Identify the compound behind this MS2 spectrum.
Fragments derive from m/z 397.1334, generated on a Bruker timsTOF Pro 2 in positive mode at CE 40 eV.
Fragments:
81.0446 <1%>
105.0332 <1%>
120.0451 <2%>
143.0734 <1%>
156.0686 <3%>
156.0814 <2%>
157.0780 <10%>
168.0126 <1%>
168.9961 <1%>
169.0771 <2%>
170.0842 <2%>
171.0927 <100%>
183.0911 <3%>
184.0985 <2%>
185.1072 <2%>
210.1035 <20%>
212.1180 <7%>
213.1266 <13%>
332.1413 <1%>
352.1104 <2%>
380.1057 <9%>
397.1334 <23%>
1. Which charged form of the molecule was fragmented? [M+H]+
2. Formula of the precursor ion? C20H21N4O3S+
3. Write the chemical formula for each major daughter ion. 380.1057 C20H18N3O3S+, 212.1180 C13H14N3+, 210.1035 C13H12N3+, 171.0927 C11H11N2+
4. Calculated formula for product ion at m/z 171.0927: C11H11N2+
5. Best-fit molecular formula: C20H20N4O3S
6. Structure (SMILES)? S(=O)(=O)(c1cccc(C(N)=O)c1)N1CCN(c2cncc3ccccc23)CC1
